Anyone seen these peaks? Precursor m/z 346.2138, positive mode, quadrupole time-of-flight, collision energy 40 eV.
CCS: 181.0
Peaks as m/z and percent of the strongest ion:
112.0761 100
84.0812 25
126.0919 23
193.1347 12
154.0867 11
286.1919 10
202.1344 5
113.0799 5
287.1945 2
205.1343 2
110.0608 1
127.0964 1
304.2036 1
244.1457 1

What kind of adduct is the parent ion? [M+H]+. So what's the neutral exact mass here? 345.2052. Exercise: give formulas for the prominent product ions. 126.0919 C7H12NO+; 112.0761 C6H10NO+; 84.0812 C5H10N+. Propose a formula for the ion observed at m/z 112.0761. C6H10NO+. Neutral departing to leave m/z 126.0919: C12H16N2O2. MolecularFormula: C19H27N3O3. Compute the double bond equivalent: 8. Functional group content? amide, benzene ring, piperidine. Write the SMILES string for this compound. CC(=O)N1CCCC(C(=O)Nc2cccc(NC(=O)C(C)(C)C)c2)C1.
